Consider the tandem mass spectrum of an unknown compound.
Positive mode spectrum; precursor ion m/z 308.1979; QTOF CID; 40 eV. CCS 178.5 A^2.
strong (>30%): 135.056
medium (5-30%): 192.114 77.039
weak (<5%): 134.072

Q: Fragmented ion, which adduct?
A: [M+H]+
Q: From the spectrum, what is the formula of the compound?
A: C16H25N3O3
Q: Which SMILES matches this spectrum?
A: COC(=O)C(C)(C)NC(=O)c1cc(C2CC2)n(C(C)(C)C)n1
